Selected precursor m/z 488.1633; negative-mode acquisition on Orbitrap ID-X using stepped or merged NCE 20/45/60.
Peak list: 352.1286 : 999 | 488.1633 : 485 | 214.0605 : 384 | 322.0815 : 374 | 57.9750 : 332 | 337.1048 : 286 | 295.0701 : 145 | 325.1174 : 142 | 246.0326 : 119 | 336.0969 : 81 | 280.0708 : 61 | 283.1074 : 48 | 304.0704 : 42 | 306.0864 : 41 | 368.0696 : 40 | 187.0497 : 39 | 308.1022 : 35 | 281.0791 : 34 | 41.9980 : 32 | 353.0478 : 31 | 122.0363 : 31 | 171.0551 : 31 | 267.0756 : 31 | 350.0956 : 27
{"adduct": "[M-H]-", "formula": "C27H27N3O4S", "smiles": "COc1ccc(C2C3=C(CCCC3=O)Nc3[nH]c(SCc4ccc(C)cc4)nc(=O)c32)cc1OC"}
